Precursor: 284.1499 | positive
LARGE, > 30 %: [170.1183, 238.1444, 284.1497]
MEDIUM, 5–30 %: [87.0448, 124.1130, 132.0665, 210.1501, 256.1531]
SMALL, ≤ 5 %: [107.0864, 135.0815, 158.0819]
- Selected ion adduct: [M+H]+
- Which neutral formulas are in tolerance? C11H22FNO6 (-1.7 ppm), C14H21NO5 (+2.3 ppm), C12H23F2NO2S (+3.1 ppm); 15 CHNOPSFCl formulas within 10 ppm
- Provide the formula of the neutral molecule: C14H21NO5
- Exercise: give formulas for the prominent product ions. 238.1444 C13H20NO3+, 210.1501 C12H20NO2+, 170.1183 C9H16NO2+, 158.0819 C7H12NO3+, 135.0815 C9H11O+, 132.0665 C5H10NO3+, 124.1130 C8H14N+, 87.0448 C4H7O2+
- Calc. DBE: 5
- Compound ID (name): 1-(1,4-dioxane-2-carbonyl)-octahydro-1H-indole-2-carboxylic acid
- Report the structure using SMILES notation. O=C(O)C1CC2CCCCC2N1C(=O)C1COCCO1
- MS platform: Bruker timsTOF Pro 2
- Which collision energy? 20 eV
- Collision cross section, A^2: 160.2
